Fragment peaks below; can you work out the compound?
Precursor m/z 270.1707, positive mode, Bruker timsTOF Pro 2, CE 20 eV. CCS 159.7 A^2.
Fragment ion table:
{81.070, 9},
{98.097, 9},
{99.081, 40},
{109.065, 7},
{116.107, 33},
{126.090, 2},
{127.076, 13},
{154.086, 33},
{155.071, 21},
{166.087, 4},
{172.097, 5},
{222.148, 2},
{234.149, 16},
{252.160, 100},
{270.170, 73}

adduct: [M+H]+
neutral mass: 269.1627
precursor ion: C14H24NO4+
formula: C14H23NO4
rdbe: 4
groups: carboxylic acid; amide
smiles: CC1(CNC(=O)C2CCCC(C(=O)O)C2)CCCO1
